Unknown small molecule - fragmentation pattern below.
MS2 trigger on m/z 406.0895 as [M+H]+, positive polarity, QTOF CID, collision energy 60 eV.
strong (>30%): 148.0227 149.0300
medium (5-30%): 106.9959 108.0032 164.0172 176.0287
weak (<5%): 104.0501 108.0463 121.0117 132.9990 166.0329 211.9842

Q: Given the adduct [M+H]+, what is the neutral mass? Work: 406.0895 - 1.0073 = 405.0822 Da.
Considering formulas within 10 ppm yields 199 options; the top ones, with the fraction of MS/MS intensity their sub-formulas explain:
C10H12F5N7O5 +0.5 ppm, 100%
C14H16FN3O10 +0.6 ppm, 100%
C16H13F2N7O2S +0.7 ppm, 100%
C18H19N3O4S2 +1.3 ppm, 100%
Explained-intensity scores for C18H19N3O4S2 and C10H12F5N7O5 are indistinguishable; the molecular formula is C18H19N3O4S2 (+1.3 ppm, RDBE 11).
Working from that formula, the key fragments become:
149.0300 C8H7NS+, loss of C10H13N2O4S
148.0227 C8H6NS+, loss of C10H14N2O4S
132.9990 C7H3NS+, loss of C11H17N2O4S
104.0501 C7H6N+, loss of C11H14N2O4S2
These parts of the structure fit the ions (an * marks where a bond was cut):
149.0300 *c1ccc2nc(C)sc2c1
148.0227 *c1ccc2nc(C)sc2c1
132.9990 *c1ccc2nc(*)sc2c1
Correct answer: O=S(=O)(c1ccc2nc(C)sc2c1)N(C)CC(=O)Nc1ccc(OC)cc1 with formula C18H19N3O4S2
